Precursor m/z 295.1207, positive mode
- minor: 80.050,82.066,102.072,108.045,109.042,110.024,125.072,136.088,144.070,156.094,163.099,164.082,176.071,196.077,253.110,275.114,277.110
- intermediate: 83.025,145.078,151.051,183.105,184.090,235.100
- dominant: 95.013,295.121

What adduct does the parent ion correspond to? [M+H]+. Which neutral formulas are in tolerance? C14H19N2O3P (+0.3 ppm), C13H15FN4O3 (+2.1 ppm), C11H20FN2O4P (-3.6 ppm), C16H14N4O2 (+5.9 ppm); 31 CHNOPSFCl formulas within 10 ppm. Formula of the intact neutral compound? C13H15FN4O3. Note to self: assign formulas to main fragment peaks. 184.090 C8H11FN3O+; 183.105 C8H12FN4+; 151.051 C7H7N2O2+. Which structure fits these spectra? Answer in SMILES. Cc1nnc(N2CC(F)CC2CNC(=O)c2ccoc2)o1. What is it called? N-{[(2S,4S)-4-fluoro-1-(5-methyl-1,3,4-oxadiazol-2-yl)pyrrolidin-2-yl]methyl}furan-3-carboxamide. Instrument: Bruker timsTOF Pro 2. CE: stepped 20/40/60 eV. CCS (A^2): 165.0.
